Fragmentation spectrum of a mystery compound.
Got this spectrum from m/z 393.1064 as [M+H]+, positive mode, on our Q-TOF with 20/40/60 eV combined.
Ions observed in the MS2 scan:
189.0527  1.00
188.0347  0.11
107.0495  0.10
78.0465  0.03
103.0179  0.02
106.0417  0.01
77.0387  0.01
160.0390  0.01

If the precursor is [M+H]+, then M = 393.1064 - 1.0073 = 392.0991 Da.
Formula: C19H15F3N2O4, +1.9 ppm, RDBE 12 (one of 187 candidates at 10 ppm).
Fragment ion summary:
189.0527 C9H8F3O+, loss of C10H8N2O3
188.0347 C10H6NO3+, loss of C9H10F3NO
107.0495 C7H7O+, loss of C12H9F3N2O3; hydroxybenzyl
78.0465 C6H6+, loss of C13H10F3N2O4
For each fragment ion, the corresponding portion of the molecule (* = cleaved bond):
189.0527 *Cc1ccc(OCC(F)(F)F)cc1
188.0347 *C(=O)c1ccc2c(c1)C(=O)N(C)C2=O
78.0465 *c1ccc(*)cc1
Assigned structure CN1C(=O)c2ccc(C(=O)NCc3ccc(OCC(F)(F)F)cc3)cc2C1=O; molecular formula C19H15F3N2O4.
